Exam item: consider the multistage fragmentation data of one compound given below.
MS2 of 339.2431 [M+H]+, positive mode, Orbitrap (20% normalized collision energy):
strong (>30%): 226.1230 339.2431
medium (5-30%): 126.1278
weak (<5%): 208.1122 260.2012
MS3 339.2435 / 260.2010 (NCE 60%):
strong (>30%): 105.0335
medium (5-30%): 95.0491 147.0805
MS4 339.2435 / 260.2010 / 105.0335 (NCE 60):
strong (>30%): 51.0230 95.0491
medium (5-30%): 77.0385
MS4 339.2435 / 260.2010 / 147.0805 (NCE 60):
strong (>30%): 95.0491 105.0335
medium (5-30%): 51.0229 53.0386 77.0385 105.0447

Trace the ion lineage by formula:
C22H31N2O+, minus C5H5N gives C17H26NO+, minus C10H21N gives C7H5O+
C22H31N2O+, minus C5H5N gives C17H26NO+, minus C7H15N gives C10H11O+
FORMULA	C22H30N2O
CLASS	Phenylbutylamines
NAME	Pirmenol
SMILES	C1(C)CCCC(C)N1CCCC(O)(c1ccccc1)c1ccccn1
